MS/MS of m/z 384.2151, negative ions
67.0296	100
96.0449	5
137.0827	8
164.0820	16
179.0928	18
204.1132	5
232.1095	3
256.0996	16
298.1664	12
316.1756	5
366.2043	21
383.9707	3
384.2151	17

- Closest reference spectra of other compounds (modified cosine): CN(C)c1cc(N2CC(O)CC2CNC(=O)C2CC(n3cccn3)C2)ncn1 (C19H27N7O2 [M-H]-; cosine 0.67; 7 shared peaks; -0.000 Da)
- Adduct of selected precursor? [M-H]-
- So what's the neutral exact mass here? 385.2226
- What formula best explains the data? C19H27N7O2
- Top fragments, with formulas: 366.2043 C19H24N7O-; 179.0928 C8H11N4O-; 67.0296 C3H3N2-
- Which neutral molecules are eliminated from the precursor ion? H2O (water) to 366.2043
- Propose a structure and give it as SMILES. CN(C)c1cc(N2CC(O)CC2CNC(=O)C2CC(n3ccnc3)C2)ncn1
- MS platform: Orbitrap ID-X
- Collision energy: NCE 30
